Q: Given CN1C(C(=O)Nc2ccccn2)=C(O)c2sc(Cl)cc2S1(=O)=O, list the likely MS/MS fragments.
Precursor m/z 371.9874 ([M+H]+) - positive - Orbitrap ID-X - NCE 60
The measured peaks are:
42.0339 (32, C2H4N+), 78.0340 (61, C5H4N+), 95.0606 (999, C5H7N2+), 96.0446 (413), 104.9563 (33), 121.0400 (744, C6H5N2O+), 144.9515 (27), 176.9238 (30, C5H2ClOS2+), 192.9188 (23, C5H2ClO2S2+)
